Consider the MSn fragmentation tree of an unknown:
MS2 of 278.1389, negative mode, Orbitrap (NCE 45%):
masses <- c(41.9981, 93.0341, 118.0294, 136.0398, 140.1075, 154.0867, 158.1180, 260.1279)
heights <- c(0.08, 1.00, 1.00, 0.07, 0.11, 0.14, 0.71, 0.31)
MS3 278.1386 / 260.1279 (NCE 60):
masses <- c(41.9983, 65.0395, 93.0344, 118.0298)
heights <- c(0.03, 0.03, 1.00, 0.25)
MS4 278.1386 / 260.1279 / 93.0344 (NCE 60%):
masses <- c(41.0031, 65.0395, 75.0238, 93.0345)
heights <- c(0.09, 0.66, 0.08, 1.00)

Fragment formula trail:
C15H20NO4-, minus H2O gives C15H18NO3-, minus C9H13NO2 gives C6H5O-
Question: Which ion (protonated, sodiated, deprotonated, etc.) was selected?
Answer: [M-H]-
Question: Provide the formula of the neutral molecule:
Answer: C15H21NO4
Question: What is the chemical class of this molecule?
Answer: Benzenoids > Benzene and substituted derivatives > Benzoic acids and derivatives
Question: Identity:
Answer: Salcaprozic acid
Question: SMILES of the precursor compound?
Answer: O=C(O)CCCCCCCNC(=O)c1ccccc1O
